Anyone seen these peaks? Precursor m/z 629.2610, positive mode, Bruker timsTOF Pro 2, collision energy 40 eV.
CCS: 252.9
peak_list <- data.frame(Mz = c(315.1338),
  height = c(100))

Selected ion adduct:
[2M+H]+
Neutral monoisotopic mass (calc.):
314.1267
Formula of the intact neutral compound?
C17H18N2O4
Molecular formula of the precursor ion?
C34H37N4O8+
